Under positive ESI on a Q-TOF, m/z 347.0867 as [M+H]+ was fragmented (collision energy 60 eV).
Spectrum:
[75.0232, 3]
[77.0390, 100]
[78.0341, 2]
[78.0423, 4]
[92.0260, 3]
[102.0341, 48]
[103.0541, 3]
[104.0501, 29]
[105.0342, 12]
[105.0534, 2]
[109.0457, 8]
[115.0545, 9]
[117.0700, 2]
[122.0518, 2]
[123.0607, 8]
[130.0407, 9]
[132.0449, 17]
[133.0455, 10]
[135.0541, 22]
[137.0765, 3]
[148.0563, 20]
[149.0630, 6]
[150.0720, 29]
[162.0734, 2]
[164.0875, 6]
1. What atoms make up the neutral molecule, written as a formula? C17H15FN2O3S
2. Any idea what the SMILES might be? o1nc(CS(=O)(=O)N2CCc3cc(F)ccc3C2)c2ccccc12
